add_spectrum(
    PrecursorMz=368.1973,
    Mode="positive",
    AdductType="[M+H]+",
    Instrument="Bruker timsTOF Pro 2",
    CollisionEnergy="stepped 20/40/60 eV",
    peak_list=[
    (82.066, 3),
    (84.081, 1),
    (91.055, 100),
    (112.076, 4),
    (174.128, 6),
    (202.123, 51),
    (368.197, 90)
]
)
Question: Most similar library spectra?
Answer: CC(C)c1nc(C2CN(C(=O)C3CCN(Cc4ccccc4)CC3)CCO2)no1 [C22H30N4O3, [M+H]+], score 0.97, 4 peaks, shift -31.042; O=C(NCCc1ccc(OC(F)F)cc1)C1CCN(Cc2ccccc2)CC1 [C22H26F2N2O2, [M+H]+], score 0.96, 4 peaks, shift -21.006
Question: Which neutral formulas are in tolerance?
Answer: C14H31ClN5O2P (-1.0 ppm), C21H25N3O3 (+1.2 ppm), C19H27F2N3S (+1.8 ppm); 49 CHNOPSFCl formulas within 10 ppm
Question: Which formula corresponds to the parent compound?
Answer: C21H25N3O3
Question: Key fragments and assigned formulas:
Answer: 202.123 C13H16NO+; 174.128 C12H16N+; 112.076 C6H10NO+; 91.055 C7H7+; 82.066 C5H8N+
Question: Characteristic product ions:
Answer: 91.055 = benzyl/tropylium
Question: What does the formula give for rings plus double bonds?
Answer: 11
Question: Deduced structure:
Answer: NC(=O)COc1cccc(NC(=O)C2CCN(Cc3ccccc3)CC2)c1
